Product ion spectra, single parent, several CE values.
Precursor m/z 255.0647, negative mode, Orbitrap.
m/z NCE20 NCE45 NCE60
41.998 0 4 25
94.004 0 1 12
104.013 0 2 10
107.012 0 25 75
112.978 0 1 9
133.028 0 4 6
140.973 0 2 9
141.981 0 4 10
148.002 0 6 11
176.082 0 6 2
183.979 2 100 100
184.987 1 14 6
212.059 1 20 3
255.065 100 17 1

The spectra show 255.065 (C10H12ClN4O2-) as the strongest signal at low energy, with 183.979 (C5HClN4O2-) taking its place at high energy.
1. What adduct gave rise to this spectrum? [M-H]-
2. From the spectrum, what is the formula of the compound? C10H13ClN4O2
3. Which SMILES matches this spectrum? CCCCCn1c(=O)[nH]c(=O)c2[nH]c(Cl)nc21
